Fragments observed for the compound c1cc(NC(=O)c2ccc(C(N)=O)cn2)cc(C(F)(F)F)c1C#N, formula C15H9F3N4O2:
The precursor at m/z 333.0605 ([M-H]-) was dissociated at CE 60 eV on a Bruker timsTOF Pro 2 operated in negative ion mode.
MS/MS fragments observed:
major, above 30% of base peak: [143.006, 163.011, 168.007]
moderate, 5-30%: [171.000, 183.016, 186.018, 191.006, 211.011]
Ion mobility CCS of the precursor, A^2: 174.3
